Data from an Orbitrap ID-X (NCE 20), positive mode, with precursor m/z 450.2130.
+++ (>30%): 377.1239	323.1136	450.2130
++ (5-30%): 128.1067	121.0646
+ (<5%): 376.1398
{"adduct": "[M+H]+", "formula": "C24H27N5O4", "smiles": "COc1cccc(Cn2nc3n(CCC(=O)NC(C)CC)c(=O)c4ccccc4n3c2=O)c1"}
